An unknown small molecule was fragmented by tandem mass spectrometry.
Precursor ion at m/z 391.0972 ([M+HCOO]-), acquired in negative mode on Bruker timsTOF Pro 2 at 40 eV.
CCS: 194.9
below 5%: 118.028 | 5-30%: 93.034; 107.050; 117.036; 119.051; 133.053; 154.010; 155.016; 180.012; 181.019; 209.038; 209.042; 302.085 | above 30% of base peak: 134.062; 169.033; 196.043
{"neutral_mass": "346.0987", "precursor_ion": "C18H19N2O6S-", "fragments": "209.038 C9H9N2O2S-; 196.043 C9H10NO2S-; 169.033 C8H9O2S-; 155.016 C7H7O2S-; 134.062 C8H8NO-; 133.053 C8H7NO-; 119.051 C8H7O-; 93.034 C6H5O-", "formula": "C17H18N2O4S", "rdbe": "10", "groups": "urea; benzene ring", "name": "3-(2,3-dihydro-1-benzofuran-3-yl)-1-[(4-methanesulfonylphenyl)methyl]urea", "smiles": "CS(=O)(=O)c1ccc(CNC(=O)NC2COc3ccccc32)cc1"}
